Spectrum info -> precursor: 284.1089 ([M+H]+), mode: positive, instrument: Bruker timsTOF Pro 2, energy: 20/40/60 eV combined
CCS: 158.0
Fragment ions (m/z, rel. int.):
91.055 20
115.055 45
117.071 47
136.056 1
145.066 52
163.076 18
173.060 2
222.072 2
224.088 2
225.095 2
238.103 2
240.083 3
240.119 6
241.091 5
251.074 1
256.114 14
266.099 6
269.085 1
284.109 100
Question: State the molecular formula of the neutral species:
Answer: C17H14FNO2
Question: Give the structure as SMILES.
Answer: N1(c2ccccc2F)C(=O)c2ccccc2C(C)(C)C1=O
